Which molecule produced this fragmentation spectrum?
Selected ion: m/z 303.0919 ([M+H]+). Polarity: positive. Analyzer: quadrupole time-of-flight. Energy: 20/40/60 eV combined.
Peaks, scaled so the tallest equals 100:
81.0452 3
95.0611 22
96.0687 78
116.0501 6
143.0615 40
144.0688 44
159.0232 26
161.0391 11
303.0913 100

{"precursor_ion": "C14H15N4O2S+", "formula": "C14H14N4O2S", "rdbe": "10", "groups": "aniline nitrogen; nitrile; sulfonamide; benzene ring; pyrazole", "name": "1-[(3,5-dimethyl-1H-pyrazol-4-yl)sulfonyl]-2,3-dihydro-1H-indole-6-carbonitrile", "smiles": "Cc1n[nH]c(C)c1S(=O)(=O)N1CCc2ccc(C#N)cc21"}
